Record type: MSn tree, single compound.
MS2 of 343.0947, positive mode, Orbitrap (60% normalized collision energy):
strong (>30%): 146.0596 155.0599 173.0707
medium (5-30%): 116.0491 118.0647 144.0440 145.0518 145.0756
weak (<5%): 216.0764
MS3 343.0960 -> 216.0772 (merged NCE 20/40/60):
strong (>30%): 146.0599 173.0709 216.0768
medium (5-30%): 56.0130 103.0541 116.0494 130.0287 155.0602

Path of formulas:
C17H16ClN4O2+ -(C6H6ClN)-> C11H10N3O2+
Adduct: [M+H]+
Formula: C17H15ClN4O2
Smiles: Cn1nc(CNC(=O)Nc2ccccc2Cl)c2ccccc2c1=O
